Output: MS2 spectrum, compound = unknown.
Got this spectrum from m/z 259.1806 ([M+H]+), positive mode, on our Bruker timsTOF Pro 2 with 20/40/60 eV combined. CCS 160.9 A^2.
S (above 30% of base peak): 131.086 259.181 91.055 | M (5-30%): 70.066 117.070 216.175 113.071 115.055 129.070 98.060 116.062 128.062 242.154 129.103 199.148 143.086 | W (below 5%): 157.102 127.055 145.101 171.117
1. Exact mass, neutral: 258.1732
2. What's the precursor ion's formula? C16H23N2O+
3. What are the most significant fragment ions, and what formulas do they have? 216.175 C15H22N+; 131.086 C10H11+; 117.070 C9H9+; 91.055 C7H7+; 70.066 C4H8N+
4. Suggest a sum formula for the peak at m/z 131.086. C10H11+
5. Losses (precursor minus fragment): CHNO (isocyanic acid) to 216.175
6. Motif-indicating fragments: 91.055 = benzyl/tropylium; 70.066 = pyrrolinium (proline/pyrrolidine immonium)
7. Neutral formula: C16H22N2O
8. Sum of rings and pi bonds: 7
9. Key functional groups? urea; benzene ring; pyrrolidine
10. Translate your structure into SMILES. NC(=O)N1CCCC1CC1CCCc2ccccc21
